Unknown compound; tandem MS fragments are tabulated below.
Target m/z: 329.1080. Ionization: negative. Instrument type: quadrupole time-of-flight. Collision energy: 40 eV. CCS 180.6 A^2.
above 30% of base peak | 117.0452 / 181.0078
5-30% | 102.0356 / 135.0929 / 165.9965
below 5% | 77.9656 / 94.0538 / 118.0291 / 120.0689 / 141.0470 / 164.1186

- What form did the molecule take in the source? [M-H]-
- Exact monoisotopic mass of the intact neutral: 330.1150
- Deduce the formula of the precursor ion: C16H17N4O2S-
- Major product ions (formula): 181.0078 C7H5N2O2S-, 165.9965 C7H4NO2S-, 135.0929 C8H11N2-, 117.0452 C7H5N2-, 102.0356 C7H4N-
- Write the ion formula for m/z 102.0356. C7H4N-
- Neutral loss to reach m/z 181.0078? C9H12N2
- Which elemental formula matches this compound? C16H18N4O2S
- What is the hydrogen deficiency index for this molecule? 10
- Key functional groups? nitrile, sulfonamide, benzene ring, piperidine, pyrazole
- Resolved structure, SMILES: c1(C)cc(C2CCCCN2S(=O)(=O)c2cccc(C#N)c2)[nH]n1
